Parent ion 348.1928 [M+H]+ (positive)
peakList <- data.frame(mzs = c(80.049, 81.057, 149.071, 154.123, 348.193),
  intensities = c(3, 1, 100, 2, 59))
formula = C18H25N3O4
name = (2R,5S)-5-[1-(5-cyclopropyl-1-methyl-1H-pyrazole-3-carbonyl)piperidin-4-yl]oxolane-2-carboxylic acid
smiles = Cn1nc(C(=O)N2CCC(C3CCC(C(=O)O)O3)CC2)cc1C1CC1
instrument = Bruker timsTOF Pro 2
collision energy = 20/40/60 eV combined
ccs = 184.2
